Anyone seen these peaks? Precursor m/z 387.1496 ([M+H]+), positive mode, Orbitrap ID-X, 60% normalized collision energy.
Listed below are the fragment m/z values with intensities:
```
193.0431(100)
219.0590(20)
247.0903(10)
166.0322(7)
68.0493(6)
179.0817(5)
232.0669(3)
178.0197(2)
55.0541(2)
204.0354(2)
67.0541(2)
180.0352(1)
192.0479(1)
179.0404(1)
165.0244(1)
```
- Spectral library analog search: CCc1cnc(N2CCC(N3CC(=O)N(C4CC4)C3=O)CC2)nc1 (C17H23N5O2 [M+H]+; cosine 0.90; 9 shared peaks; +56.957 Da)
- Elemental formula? C19H22N4O3S
- Annotated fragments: 247.0903 C13H15N2OS+, 219.0590 C11H11N2OS+, 193.0431 C9H9N2OS+
- Assign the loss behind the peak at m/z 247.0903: C6H8N2O2
- Report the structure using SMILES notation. COc1ccc2sc(N3CCC(N4CC(=O)N(C5CC5)C4=O)CC3)nc2c1
